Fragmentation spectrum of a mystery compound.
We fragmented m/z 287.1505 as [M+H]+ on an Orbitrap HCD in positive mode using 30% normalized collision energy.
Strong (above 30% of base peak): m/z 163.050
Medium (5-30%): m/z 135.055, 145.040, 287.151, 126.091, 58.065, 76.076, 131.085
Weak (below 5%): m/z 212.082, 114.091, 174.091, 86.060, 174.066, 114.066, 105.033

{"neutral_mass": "286.1430", "precursor_ion": "C15H19N4O2+", "formula": "C15H18N4O2", "smiles": "CN1CCOC2CN(C(=O)c3ccc4cc[nH]c4n3)CC21"}
